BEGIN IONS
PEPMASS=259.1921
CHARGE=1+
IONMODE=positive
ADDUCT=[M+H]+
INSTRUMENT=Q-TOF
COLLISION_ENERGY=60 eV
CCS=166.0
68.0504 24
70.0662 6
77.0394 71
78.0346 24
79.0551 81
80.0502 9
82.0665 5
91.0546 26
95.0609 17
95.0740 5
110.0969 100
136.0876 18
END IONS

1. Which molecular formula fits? C15H22N4
2. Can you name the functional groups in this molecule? secondary amine
3. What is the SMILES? Cc1nnc2n1CCCC2NCC1CC2C=CC1C2
4. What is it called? N-({bicyclo[2.2.1]hept-5-en-2-yl}methyl)-3-methyl-5H,6H,7H,8H-[1,2,4]triazolo[4,3-a]pyridin-8-amine
